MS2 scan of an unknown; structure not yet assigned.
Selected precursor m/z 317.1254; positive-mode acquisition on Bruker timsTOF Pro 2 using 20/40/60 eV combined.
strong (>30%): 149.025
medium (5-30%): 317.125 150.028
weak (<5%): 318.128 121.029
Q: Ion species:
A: [M+H]+
Q: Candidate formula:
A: C15H16N4O4
Q: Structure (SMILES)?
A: Cn1ncnc1C1COCCN1C(=O)c1cccc2c1OCO2
